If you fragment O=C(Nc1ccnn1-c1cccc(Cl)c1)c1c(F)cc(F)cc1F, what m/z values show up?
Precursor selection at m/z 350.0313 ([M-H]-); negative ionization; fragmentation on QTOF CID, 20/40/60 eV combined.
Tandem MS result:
+++ (30-100%): 111.0055, 131.0118, 350.0311
++ (5-30%): 90.9990
